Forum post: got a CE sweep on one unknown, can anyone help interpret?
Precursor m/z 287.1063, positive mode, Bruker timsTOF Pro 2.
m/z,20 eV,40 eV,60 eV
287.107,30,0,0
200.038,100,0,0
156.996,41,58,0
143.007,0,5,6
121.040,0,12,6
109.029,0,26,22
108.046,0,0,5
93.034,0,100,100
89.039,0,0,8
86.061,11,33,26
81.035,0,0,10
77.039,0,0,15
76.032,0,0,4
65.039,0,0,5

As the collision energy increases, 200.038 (C8H10NO3S+) gives way to 93.034 (C6H5O+) as the dominant ion.
- Adduct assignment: [M+H]+
- Anyone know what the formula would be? C12H18N2O4S
- SMILES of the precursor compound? C1COCCN1S(=O)(=O)c1ccc(OCCN)cc1
